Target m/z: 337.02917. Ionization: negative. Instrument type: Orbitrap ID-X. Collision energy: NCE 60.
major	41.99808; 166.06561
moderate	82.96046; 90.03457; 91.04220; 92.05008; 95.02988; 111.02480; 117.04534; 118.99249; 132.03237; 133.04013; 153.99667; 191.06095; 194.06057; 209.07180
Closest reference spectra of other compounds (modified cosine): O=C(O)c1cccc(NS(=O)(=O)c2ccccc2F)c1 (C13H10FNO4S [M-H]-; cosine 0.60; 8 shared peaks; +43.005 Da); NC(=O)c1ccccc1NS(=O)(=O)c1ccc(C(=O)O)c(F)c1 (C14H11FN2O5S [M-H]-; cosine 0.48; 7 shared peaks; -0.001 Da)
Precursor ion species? [M-H]-
Formulas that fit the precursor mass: C13H13ClF2O6 (-1.3 ppm), C14H11FN2O5S (-2.4 ppm), C12H10F4N2O3S (+4.8 ppm); 62 CHNOPSFCl formulas within 5 ppm
What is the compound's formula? C14H11FN2O5S
Fragment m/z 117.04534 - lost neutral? C7H5FO5S
Structurally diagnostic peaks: 41.99808 = cyanate
Inferred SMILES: NC(=O)c1ccccc1NS(=O)(=O)c1ccc(C(=O)O)cc1F
